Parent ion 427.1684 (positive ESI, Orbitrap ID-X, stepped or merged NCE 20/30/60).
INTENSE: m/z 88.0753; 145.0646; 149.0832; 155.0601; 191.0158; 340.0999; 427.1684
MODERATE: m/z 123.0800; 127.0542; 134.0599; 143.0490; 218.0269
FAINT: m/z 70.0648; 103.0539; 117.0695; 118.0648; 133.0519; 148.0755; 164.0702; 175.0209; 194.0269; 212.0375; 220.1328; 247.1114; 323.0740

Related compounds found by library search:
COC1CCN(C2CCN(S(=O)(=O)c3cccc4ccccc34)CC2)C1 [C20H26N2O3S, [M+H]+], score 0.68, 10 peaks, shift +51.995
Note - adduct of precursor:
[M+H]+
Candidate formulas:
C14H30Cl2F2N4O4 (-0.2 ppm), C23H26N2O4S (-0.5 ppm), C14H28FN6O4PS (-0.7 ppm), C16H28F5O5P (+3.9 ppm); 102 CHNOPSFCl formulas within 5 ppm
Which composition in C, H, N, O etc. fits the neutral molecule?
C23H26N2O4S
Formula, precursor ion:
C23H27N2O4S+
Which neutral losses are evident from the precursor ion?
C4H9NO (morpholine) to 340.0999
Annotation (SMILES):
COc1cccc(C(CNS(=O)(=O)c2cccc3ccccc23)N2CCOCC2)c1
